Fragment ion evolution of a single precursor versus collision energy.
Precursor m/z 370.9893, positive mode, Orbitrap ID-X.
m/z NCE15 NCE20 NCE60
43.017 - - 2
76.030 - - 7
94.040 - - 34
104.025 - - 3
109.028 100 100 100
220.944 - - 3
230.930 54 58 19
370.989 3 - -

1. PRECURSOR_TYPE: [M+H]+
2. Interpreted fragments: 230.930 C7H4IO+; 109.028 C6H5O2+
3. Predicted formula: C13H11IN2O3
4. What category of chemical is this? Benzene and substituted derivatives / Benzoic acids and derivatives
5. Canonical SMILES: Cc1occc1C(=O)NNC(=O)c1ccccc1I
